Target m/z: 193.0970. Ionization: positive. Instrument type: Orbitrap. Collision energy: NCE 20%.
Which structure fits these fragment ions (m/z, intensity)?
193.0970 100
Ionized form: [M+H]+. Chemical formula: C10H12N2O2.
